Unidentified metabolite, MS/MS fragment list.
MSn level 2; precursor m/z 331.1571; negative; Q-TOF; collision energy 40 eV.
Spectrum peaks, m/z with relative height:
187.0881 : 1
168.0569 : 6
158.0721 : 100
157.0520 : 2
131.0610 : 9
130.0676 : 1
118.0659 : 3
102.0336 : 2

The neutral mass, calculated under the [M-H]- assumption, is 331.1571 + 1.0073 = 332.1644 Da.
Mass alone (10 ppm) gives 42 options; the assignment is C20H20N4O, error +2.0 ppm, RDBE 13.
Peak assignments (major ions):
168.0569 C10H6N3-, loss of C10H13NO
158.0721 C9H8N3-, loss of C11H11NO
131.0610 C8H7N2-, loss of C12H12N2O
Fragment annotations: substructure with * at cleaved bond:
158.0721 *N(*)c1nc2ccccc2nc1C
131.0610 *c1nc2ccccc2nc1*
The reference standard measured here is N-[2-(3-methylquinoxalin-2-yl)-1,2,3,4-tetrahydroisoquinolin-5-yl]acetamide, C20H20N4O, CC(=O)Nc1cccc2c1CCN(c1nc3ccccc3nc1C)C2.
